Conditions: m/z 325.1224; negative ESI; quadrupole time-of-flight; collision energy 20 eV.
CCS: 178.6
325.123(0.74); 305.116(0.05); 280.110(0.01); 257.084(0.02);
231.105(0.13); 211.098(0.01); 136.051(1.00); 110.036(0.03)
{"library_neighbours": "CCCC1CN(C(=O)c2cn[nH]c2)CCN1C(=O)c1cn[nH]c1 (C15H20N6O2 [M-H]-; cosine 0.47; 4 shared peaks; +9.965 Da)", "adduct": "[M-H]-", "formula": "C16H15FN6O", "fragments": "305.116 C16H13N6O-; 231.105 C12H12FN4-; 136.051 C6H6N3O-", "smiles": "O=C(c1cc[nH]n1)N1CCn2c(Cc3ccccc3F)nnc2C1"}
